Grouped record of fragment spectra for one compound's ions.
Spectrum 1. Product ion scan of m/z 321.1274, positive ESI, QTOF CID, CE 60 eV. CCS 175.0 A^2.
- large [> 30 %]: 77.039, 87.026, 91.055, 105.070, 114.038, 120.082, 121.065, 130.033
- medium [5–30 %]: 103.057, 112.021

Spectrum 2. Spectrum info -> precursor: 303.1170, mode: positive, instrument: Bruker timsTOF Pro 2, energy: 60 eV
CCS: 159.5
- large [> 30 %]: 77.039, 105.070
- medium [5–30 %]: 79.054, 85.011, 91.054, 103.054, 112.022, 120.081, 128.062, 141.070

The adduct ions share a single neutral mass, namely 320.1201 from 321.1274 as [M+H]+; 320.1203 from 303.1170 as [M+H-H2O]+.
1. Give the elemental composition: C16H20N2O3S
2. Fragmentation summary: from the [M+H]+ precursor, 130.033 C5H8NOS+, 121.065 C8H9O+, 105.070 C8H9+, 91.055 C7H7+, 77.039 C6H5+
3. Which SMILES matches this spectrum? Cc1sc(=O)n(CCC(=O)NCc2cccc(CO)c2)c1C
4. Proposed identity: 3-(4,5-dimethyl-2-oxo-2,3-dihydro-1,3-thiazol-3-yl)-N-{[3-(hydroxymethyl)phenyl]methyl}propanamide
